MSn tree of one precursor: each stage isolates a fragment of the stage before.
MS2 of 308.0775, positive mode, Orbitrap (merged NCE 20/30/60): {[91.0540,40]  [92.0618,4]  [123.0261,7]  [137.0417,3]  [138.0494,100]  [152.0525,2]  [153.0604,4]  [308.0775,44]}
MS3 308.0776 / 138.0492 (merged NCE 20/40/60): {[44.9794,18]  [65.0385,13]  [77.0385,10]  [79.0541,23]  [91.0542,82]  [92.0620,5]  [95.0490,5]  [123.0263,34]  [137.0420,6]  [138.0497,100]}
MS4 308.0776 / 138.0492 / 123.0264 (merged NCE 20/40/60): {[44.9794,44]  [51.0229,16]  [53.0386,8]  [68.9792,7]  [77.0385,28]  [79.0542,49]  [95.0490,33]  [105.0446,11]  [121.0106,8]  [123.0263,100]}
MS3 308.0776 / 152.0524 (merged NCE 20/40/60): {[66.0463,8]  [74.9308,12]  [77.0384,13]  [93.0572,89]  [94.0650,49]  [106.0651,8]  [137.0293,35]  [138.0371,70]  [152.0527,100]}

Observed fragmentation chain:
C15H18NO2S2+, minus C7H8O2S gives C8H10NS+
- PRECURSOR_TYPE: [M+H]+
- Which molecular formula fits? C15H17NO2S2
- Write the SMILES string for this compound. Cc1ccc(S(C)=NS(=O)(=O)c2ccc(C)cc2)cc1
